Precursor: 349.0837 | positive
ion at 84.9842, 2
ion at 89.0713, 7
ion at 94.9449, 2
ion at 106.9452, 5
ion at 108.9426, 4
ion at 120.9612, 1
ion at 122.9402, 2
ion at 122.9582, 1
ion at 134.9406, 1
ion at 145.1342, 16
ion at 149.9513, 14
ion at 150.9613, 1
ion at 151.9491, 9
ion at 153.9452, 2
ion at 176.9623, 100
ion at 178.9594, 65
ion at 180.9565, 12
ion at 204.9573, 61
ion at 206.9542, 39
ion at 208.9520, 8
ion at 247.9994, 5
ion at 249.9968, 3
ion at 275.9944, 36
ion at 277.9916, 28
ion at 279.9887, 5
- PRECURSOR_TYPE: [M+H]+
- Molecular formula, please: C13H18Cl2N4O3
- Peak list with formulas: 275.9944 C9H8Cl2N3O3+, 204.9573 C6H3Cl2N2O2+, 176.9623 C5H3Cl2N2O+
- Write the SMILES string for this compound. CN(CC(=O)NC(C)(C)C)C(=O)Cn1ncc(Cl)c(Cl)c1=O
- Instrument: Bruker timsTOF Pro 2
- Collision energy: 20/40/60 eV combined
- CCS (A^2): 175.5
